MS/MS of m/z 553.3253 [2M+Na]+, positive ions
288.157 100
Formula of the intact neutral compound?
C15H23NO3
Label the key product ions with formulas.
288.157 C15H23NNaO3+
Which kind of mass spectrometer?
Bruker timsTOF Pro 2
Collision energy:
20 eV
Collision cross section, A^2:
236.9
